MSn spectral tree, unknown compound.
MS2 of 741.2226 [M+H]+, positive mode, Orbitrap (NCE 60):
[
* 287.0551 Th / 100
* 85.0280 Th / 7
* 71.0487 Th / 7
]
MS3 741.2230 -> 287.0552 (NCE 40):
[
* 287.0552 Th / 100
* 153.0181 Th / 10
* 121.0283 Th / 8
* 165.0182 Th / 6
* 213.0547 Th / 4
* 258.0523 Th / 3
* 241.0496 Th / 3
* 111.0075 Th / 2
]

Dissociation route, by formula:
C33H41O19+ -(C18H30O13)-> C15H11O6+
1. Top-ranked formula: C33H40O19
2. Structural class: Flavonoids
3. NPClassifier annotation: Shikimates and Phenylpropanoids > Flavonoids
4. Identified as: Robinin
5. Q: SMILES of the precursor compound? CC1OC(OCC2OC(Oc3c(-c4ccc(O)cc4)oc4cc(OC5OC(C)C(O)C(O)C5O)cc(O)c4c3=O)C(O)C(O)C2O)C(O)C(O)C1O
